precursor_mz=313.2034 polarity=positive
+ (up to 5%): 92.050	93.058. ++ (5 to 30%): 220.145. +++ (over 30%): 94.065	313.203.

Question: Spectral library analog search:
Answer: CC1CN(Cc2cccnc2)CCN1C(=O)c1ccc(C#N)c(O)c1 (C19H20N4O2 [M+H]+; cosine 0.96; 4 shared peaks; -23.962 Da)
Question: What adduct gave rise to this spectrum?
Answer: [M+H]+
Question: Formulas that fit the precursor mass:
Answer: C16H29N2O2P (-1.7 ppm), C17H29ClN2O (-2.3 ppm), C18H24N4O (+3.6 ppm), C14H29FO6 (+4.2 ppm); 18 CHNOPSFCl formulas within 10 ppm
Question: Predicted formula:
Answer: C18H24N4O
Question: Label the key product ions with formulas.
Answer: 220.145 C12H18N3O+; 94.065 C6H8N+
Question: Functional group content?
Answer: amide; tertiary amine; nitrile; pyridine; piperazine
Question: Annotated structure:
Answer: N#CC1(C(=O)N2CCN(Cc3cccnc3)CC2)CCCCC1
Question: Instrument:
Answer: Bruker timsTOF Pro 2
Question: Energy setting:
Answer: 20 eV
Question: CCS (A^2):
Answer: 174.4
